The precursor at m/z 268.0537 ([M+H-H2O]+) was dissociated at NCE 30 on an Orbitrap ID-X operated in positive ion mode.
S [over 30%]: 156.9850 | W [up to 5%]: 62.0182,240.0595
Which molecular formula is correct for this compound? C13H13ClFNO3. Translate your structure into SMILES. O=C(O)C1CCCN(C(=O)c2cc(Cl)ccc2F)C1.
